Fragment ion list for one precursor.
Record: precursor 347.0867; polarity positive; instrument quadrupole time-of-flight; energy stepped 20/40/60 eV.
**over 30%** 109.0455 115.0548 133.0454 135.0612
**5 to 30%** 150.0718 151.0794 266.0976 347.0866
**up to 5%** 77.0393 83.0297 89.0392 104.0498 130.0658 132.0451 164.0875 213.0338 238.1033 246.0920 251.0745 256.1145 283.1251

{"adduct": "[M+H]+", "formula": "C17H15FN2O3S", "smiles": "O=S(=O)(Cc1noc2ccccc12)NC1(c2ccccc2F)CC1"}
